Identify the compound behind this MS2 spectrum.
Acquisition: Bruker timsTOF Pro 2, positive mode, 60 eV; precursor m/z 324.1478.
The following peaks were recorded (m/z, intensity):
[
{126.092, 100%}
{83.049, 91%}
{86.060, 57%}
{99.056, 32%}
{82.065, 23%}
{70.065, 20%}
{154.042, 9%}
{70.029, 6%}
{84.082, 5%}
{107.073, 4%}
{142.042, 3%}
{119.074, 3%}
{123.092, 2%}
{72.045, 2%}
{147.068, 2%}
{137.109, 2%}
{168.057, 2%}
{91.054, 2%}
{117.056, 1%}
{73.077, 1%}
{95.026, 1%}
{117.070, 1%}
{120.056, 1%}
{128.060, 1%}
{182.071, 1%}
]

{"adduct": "[M+H]+", "formula": "C16H22ClN3O2", "smiles": "Cc1cc(Cl)ccc1NC(=O)CN1CCNC(=O)CC1(C)C"}
